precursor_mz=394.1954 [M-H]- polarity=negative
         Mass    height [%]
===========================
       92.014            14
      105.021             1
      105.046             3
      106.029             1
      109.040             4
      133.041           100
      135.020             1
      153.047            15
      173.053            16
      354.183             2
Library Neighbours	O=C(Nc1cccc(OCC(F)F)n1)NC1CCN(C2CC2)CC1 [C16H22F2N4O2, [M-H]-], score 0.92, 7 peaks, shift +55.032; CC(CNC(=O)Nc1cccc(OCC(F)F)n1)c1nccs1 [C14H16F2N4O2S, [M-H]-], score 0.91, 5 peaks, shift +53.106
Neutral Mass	395.2020
Formula	C20H27F2N3O3
Precursor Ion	C20H26F2N3O3-
Smiles	O=C(Nc1cccc(OCC(F)F)n1)C1CCC(NC(=O)C2CCCC2)CC1
Name	4-cyclopentaneamido-N-[6-(2,2-difluoroethoxy)pyridin-2-yl]cyclohexane-1-carboxamide
Instrument	Bruker timsTOF Pro 2
Collision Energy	40 eV
Ccs	194.2
